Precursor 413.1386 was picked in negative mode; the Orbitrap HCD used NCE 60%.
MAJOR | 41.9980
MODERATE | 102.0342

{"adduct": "[M+Cl]-", "formula": "C21H22N4O3", "fragments": "102.0342 C7H4N-; 41.9980 CNO-", "groups": "amide; methoxy; nitrile; benzene ring; pyridine", "smiles": "CCOc1ncc(C)c2c1C(c1ccc(C#N)cc1OC)C(C(N)=O)=C(C)N2", "name": "Finerenone"}
